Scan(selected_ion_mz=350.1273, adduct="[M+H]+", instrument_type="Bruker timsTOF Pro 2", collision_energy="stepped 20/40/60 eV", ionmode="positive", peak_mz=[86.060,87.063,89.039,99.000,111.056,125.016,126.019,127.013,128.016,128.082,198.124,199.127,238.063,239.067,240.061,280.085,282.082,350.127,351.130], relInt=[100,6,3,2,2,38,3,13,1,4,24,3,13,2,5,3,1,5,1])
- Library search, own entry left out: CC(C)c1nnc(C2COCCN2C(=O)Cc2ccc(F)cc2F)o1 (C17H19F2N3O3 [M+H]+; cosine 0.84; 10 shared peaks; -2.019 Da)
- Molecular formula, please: C17H20ClN3O3
- Peak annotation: 280.085 C13H15ClN3O2+, 238.063 C12H13ClNO2+, 198.124 C9H16N3O2+, 128.082 C5H10N3O+, 125.016 C7H6Cl+, 89.039 C7H5+, 86.060 C4H8NO+
- Can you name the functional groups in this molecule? amide, benzene ring, morpholine, aryl chloride
- Any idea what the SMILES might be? o1nc(C2COCCN2C(=O)Cc2cccc(Cl)c2)nc1C(C)C
